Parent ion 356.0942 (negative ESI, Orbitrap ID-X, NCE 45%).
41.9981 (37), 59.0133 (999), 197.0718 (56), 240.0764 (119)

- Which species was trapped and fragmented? [M-H]-
- If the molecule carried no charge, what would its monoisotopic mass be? 357.1011
- Which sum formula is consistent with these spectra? C16H21Cl2N3O2
- Annotated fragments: 197.0718 C12H9N2O-; 59.0133 C2H3O2-
- What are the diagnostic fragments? 59.0133 = acetate or sugar cross-ring ion
- Is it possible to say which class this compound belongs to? Organoheterocyclic compounds > Benzimidazoles
- Known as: Bendamustine
- Which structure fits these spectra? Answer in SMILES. Cn1c(CCCC(=O)O)nc2cc(N(CCCl)CCCl)ccc21
